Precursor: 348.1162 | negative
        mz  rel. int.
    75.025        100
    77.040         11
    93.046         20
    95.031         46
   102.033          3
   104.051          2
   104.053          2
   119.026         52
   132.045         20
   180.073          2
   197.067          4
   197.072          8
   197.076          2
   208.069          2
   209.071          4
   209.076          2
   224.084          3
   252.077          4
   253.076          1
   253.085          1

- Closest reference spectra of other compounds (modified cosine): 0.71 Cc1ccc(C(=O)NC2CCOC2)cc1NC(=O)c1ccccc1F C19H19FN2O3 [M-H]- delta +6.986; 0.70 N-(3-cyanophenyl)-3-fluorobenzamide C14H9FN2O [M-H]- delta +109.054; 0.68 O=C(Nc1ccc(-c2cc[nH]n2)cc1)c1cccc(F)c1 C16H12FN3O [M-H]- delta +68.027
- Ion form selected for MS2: [M-H]-
- What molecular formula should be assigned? C20H16FN3O2
- What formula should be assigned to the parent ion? C20H15FN3O2-
- Substructures: amide; benzene ring; pyridine; aryl fluoride
- What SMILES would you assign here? O=C(Nc1ccncc1)c1cccc(CNC(=O)c2ccccc2F)c1
- Which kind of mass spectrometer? Bruker timsTOF Pro 2
- Collision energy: 60 eV
- Collision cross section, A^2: 192.9
